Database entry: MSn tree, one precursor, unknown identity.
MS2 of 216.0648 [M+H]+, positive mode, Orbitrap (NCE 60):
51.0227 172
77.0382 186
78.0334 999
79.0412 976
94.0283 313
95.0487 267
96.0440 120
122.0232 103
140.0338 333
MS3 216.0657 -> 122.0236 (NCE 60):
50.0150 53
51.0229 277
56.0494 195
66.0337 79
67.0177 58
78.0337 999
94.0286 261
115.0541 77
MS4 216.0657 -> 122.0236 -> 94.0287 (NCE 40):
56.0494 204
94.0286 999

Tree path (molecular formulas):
C12H10NO3+ -(C6H6O)-> C6H4NO2+ -(CO)-> C5H4NO+
- Which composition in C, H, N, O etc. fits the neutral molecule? C12H9NO3
- Canonical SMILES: C(=O)(O)c1ccncc1Oc1ccccc1
